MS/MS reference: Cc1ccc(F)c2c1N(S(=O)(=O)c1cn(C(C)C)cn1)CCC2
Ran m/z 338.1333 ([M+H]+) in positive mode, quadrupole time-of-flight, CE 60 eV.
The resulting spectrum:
135.050 (8), 136.059 (6), 137.064 (3), 148.057 (7, C9H7FN+), 149.064 (13), 150.072 (23, C9H9FN+), 164.088 (100, C10H11FN+)
Collision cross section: 174.0
